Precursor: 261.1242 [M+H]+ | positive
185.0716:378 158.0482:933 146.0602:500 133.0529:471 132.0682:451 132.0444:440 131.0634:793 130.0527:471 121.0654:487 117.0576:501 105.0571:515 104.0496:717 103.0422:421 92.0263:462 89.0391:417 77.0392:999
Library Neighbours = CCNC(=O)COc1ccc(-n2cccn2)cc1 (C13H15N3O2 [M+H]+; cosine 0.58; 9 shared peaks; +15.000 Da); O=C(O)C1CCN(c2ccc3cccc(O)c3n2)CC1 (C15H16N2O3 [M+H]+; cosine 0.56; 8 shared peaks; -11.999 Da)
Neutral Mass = 260.1161
Formula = C14H16N2O3
Smiles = COc1ccc(-n2ncc(C(=O)O)c2C(C)C)cc1
Instrument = Bruker timsTOF Pro 2
Collision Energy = 60 eV
Ccs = 159.7
